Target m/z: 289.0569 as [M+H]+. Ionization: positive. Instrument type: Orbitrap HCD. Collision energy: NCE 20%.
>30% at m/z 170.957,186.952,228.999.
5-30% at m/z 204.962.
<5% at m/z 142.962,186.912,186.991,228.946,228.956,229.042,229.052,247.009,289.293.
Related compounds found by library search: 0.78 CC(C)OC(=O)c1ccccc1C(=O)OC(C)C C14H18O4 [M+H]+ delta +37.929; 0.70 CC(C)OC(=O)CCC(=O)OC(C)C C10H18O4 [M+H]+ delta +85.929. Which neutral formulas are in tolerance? C12H14ClFN2OS (-1.1 ppm), C8H13FO10 (+1.2 ppm), C12H16O4S2 (+2.2 ppm), C7H11F3N4O3S (-2.7 ppm), C14H15Cl2FO (+4.3 ppm); 24 CHNOPSFCl formulas within 5 ppm. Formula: C12H16O4S2. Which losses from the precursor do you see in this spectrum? C3H6 (propene) to 247.009. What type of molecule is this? Dicarboxylic acids and derivatives. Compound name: malotilate. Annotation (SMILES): CC(C)OC(=O)C(C(=O)OC(C)C)=C1SC=CS1.
